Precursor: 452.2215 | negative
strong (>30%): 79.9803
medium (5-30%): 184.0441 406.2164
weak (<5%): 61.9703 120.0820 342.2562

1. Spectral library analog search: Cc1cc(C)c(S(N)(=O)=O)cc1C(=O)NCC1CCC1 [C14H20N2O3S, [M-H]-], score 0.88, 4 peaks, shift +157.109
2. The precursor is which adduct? [M+HCOO]-
3. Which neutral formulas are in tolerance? C21H33N3O3S (-2.4 ppm), C13H32ClF2N7O3 (+2.4 ppm), C15H31FN7O3P (+5.6 ppm); 63 CHNOPSFCl formulas within 10 ppm
4. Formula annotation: C21H33N3O3S
5. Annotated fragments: 406.2164 C21H32N3O3S-, 184.0441 C8H10NO2S-, 79.9803 H2NO2S-
6. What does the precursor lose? CH2O2 (formic acid from the adduct) to 406.2164
7. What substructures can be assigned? amide, tertiary amine, sulfonamide, benzene ring, piperidine
8. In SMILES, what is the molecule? Cc1cc(S(N)(=O)=O)cc(C(=O)NC2CCN(CC3CCCCC3)CC2)c1C
9. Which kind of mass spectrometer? Bruker timsTOF Pro 2
10. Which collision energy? 60 eV
11. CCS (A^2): 219.2
